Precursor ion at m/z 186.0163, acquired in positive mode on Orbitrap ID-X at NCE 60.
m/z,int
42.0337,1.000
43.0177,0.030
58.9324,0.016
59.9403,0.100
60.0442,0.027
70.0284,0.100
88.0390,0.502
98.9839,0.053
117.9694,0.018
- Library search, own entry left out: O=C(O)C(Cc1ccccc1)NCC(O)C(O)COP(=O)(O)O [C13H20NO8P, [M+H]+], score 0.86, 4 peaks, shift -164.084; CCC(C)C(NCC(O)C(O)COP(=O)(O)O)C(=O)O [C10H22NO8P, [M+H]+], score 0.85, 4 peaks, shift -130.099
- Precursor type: [M+H]+
- Give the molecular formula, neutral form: C3H8NO6P
- Neutral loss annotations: H3O4P (phosphoric acid) to 88.0390
- RDB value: 1
- Compound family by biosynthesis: Amino acids and Peptides; Small peptides; Aminoacids
- Name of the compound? dl-O-Phosphoserine
- Give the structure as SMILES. NC(COP(=O)(O)O)C(=O)O
- Taxa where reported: Escherichia coli, Homo sapiens, Caenorhabditis elegans, Arabidopsis thaliana
